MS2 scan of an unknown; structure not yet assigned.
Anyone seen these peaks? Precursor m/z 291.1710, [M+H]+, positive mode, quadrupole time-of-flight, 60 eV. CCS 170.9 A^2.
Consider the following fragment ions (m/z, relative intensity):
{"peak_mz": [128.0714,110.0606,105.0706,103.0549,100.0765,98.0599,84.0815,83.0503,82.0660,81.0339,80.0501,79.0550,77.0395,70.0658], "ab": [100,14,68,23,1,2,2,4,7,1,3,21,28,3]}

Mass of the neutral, [M+H]+ basis: 291.1710 - 1.0073 = 290.1637 Da
10 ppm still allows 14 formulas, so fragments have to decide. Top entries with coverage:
C13H23FN2O4 -1.6 ppm, 55%
C16H22N2O3 +2.3 ppm, 98%
C10H23N6O2P +5.9 ppm, 90%
C14H19FN6 -6.2 ppm, 56%
C9H19FN8O2 +7.7 ppm, 90%
Chosen: C16H22N2O3. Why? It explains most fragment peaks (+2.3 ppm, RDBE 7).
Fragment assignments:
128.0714 C6H10NO2+, loss of C10H13NO
110.0606 C6H8NO+, loss of C10H15NO2
105.0706 C8H9+, loss of C8H14N2O3
103.0549 C8H7+, loss of C8H16N2O3
83.0503 C5H7O+, loss of C11H16N2O2
82.0660 C5H8N+, loss of C11H15NO3
79.0550 C6H7+, loss of C10H16N2O3
77.0395 C6H5+, loss of C10H18N2O3; phenyl
Fragment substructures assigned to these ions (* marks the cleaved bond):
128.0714 *CN1CCC(C(=O)O)C1
105.0706 *C(C)c1ccccc1
103.0549 *C(C)c1ccccc1
82.0660 *CN1CCC(*)C1
Record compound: 1-{[methyl(1-phenylethyl)carbamoyl]methyl}pyrrolidine-3-carboxylic acid [C16H22N2O3] c1cccc(C(C)N(C)C(=O)CN2CCC(C(=O)O)C2)c1
